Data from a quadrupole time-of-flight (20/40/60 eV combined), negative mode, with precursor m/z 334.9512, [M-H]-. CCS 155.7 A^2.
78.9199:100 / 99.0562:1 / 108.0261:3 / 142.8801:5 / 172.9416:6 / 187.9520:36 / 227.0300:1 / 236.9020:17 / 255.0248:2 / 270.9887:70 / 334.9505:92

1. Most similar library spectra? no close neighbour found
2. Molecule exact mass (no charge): 335.9580
3. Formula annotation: C10H10BrFN2O3S
4. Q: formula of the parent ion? C10H9BrFN2O3S-
5. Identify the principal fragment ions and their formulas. 172.9416 C6H3BrF-; 78.9199 Br-
6. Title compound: 1-(2-bromo-5-fluorobenzenesulfonamido)cyclopropane-1-carboxamide
7. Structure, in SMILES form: O=S(=O)(NC1(C(N)=O)CC1)c1cc(F)ccc1Br
